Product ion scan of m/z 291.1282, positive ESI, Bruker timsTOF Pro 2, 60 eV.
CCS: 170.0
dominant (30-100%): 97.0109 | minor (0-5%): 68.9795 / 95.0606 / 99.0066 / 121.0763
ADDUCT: [M+H]+
FORMULA: C14H18N4OS
FRAGMENTS: 97.0109 C5H5S+
SMILES: Cc1cnn(C2CN(CC(=O)NCc3cccs3)C2)c1
